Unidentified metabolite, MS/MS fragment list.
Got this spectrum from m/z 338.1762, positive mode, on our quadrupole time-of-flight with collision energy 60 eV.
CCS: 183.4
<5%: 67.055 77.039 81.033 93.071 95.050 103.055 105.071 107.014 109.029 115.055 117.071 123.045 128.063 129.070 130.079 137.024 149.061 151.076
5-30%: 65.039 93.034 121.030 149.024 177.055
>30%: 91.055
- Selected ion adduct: [M+H]+
- Predicted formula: C21H23NO3
- Please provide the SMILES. O=C(NCC1(c2ccccc2)CCC1)c1ccc2c(c1)OCCCO2
- Any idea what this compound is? N-[(1-phenylcyclobutyl)methyl]-3,4-dihydro-2H-1,5-benzodioxepine-7-carboxamide
